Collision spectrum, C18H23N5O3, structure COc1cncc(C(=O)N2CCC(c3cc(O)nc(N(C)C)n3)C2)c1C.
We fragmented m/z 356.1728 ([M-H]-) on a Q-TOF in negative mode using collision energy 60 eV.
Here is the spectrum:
|m/z|height (%)|annotation|
|---:|---:|---:|
|107.038|15||
|161.036|11|C8H5N2O2-|
|164.083|21|C8H10N3O-|
|178.098|24|C9H12N3O-|
|189.078|9|C9H9N4O-|
|190.085|9||
|205.110|100|C10H13N4O-|
|207.125|14|C10H15N4O-|
CCS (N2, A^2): 185.9
